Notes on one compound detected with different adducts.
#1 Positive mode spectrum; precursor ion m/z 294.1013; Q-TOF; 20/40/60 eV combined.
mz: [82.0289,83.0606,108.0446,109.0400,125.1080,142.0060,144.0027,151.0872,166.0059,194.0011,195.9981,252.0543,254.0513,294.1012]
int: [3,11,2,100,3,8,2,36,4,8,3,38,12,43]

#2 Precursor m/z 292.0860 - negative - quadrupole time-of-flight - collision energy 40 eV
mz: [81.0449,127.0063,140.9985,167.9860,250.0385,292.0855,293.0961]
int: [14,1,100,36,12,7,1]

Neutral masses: 293.0940 from 294.1013 as [M+H]+; 293.0933 from 292.0860 as [M-H]-.
{"formula": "C14H16ClN3O2", "fragments": "from the [M+H]+ precursor, 252.0543 C11H11ClN3O2+; 151.0872 C8H11N2O+; 142.0060 C6H5ClNO+; 109.0400 C5H5N2O+; 83.0606 C4H7N2+", "smiles": "Cc1c(C(=O)Nc2ccc(O)c(Cl)c2)cnn1C(C)C", "name": "N-(3-chloro-4-hydroxyphenyl)-5-methyl-1-(propan-2-yl)-1H-pyrazole-4-carboxamide"}
